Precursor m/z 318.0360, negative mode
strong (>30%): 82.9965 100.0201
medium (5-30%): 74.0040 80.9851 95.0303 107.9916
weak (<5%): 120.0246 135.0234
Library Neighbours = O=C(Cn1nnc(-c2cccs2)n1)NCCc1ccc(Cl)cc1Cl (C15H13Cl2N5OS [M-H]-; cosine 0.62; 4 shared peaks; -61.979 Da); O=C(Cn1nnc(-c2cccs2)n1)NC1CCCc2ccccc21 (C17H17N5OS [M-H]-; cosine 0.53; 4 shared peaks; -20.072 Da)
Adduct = [M-H]-
Candidate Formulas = C14H10FN3O3S (+1.8 ppm), C13H15ClFNO3S (-3.9 ppm), C9H17Cl2FN3O2P (+4.2 ppm), C13H13Cl2F2N3 (-6.8 ppm), C12H14ClNO7 (-8.2 ppm); 74 CHNOPSFCl formulas within 10 ppm
Formula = C14H10FN3O3S
Smiles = c1ccsc1-c1nn(C(C(N)=O)c2ccc(F)cc2)c(=O)o1
Instrument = Bruker timsTOF Pro 2
Collision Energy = 60 eV
Ccs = 169.0
